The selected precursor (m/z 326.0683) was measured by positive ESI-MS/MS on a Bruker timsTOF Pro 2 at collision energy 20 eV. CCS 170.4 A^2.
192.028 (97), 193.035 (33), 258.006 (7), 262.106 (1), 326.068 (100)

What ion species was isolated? [M+H]+. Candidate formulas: C15H16FNO2S2 (+1.2 ppm), C9H13ClF5N3O2 (-1.9 ppm), C8H13F2N7OS2 (+5.9 ppm), C8H16F4N3O2PS (-8.2 ppm); 75 CHNOPSFCl formulas within 10 ppm. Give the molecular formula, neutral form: C15H16FNO2S2. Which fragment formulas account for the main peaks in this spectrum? 258.006 C10H9FNO2S2+; 192.028 C10H7FNS+. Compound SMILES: O=S(=O)(Cc1csc(-c2ccccc2F)n1)C1CCCC1.
